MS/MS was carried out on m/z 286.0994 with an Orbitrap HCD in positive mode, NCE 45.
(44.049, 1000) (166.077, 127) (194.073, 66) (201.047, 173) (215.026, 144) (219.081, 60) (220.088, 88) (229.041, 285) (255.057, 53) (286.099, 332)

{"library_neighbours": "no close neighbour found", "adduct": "[M+H]+", "formula": "C17H16ClNO", "groups": "tertiary amine; benzene ring; pyrrolidine; aryl chloride", "smiles": "CN1CC2c3ccccc3Oc3ccc(Cl)cc3C2C1", "name": "Asenapine"}
